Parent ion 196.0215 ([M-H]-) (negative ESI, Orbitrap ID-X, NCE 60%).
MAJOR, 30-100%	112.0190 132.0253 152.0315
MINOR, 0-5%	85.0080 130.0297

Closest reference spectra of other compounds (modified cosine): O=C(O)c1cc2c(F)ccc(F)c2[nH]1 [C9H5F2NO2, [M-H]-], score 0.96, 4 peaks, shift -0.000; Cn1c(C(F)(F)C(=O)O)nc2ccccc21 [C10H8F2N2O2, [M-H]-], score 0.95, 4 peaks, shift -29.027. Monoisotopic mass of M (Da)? 197.0288. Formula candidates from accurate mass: C9H5F2NO2 (-0.3 ppm), C4H6ClF2N5 (+4.0 ppm). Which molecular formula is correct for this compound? C9H5F2NO2. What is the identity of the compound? 4,5-DIFLUORO-1H-INDOLE-2-CARBOXYLIC ACID. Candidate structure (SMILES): O=C(O)c1cc2c(F)c(F)ccc2[nH]1.
